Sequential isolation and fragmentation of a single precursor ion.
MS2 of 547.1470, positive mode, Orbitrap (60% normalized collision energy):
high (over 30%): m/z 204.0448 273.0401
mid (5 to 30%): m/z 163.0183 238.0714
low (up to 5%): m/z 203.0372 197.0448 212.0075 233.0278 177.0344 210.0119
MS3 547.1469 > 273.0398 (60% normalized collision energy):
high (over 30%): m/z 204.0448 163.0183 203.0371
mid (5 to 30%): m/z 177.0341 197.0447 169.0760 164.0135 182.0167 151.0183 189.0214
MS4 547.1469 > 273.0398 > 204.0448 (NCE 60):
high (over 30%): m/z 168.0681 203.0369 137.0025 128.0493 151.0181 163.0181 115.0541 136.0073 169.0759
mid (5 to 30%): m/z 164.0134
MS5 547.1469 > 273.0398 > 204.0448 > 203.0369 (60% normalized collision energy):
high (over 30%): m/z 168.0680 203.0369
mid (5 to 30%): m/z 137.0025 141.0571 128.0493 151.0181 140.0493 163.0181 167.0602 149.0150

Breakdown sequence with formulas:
C25H23ClF3N6O3+ -(C13H14N4O3)-> C12H9ClF3N2+ -(CF3)-> C11H9ClN2+ -(H)-> C11H8ClN2+
ADDUCT	[M+H]+
FORMULA	C25H22ClF3N6O3
NAME	Telotristat
SMILES	Cc1ccn(-c2cc(Cl)ccc2C(Oc2cc(-c3ccc(CC(N)C(=O)O)cc3)nc(N)n2)C(F)(F)F)n1
